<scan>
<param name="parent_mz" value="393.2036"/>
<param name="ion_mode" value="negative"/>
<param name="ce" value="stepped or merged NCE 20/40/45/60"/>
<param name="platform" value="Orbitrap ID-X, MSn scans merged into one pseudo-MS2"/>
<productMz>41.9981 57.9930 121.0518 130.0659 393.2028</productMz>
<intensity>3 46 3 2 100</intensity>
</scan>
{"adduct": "[M-H]-", "candidate_formulas": "C26H28F2O (+0.1 ppm), C21H26N6O2 (-2.2 ppm), C21H28F6 (+3.4 ppm); 34 CHNOPSFCl formulas within 5 ppm", "formula": "C21H26N6O2", "smiles": "Cn1cc(CNCC2CCN(c3ncc(C(=O)NO)cn3)CC2)c2ccccc21", "name": "Quisinostat"}
